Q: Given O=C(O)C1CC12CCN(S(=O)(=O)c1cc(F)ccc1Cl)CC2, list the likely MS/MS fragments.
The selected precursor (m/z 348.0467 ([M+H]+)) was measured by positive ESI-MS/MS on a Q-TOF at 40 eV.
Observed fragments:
+++ (> 30 %) | 80.050, 82.066, 93.058, 108.081, 110.097, 128.991, 156.997, 192.952
++ (5–30 %) | 68.049, 77.039, 79.055, 81.070, 83.074, 91.055, 94.066, 109.063, 114.055, 121.064
